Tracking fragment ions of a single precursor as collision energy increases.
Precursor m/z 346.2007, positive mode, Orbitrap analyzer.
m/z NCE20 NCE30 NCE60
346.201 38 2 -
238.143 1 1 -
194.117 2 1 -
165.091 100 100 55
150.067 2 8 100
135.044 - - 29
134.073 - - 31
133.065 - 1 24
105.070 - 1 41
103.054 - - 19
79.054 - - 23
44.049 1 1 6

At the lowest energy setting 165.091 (C10H13O2+) is the base peak; at the highest, 150.067 (C9H10O2+) is.
1. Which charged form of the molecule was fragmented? [M+H]+
2. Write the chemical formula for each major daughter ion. 165.091 C10H13O2+; 150.067 C9H10O2+; 135.044 C8H7O2+; 134.073 C9H10O+; 133.065 C9H9O+; 105.070 C8H9+; 103.054 C8H7+; 79.054 C6H7+
3. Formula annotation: C20H27NO4
4. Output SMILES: c1c(C)cccc1OCC(O)CNCCc1ccc(OC)c(OC)c1
5. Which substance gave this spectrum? Bevantolol
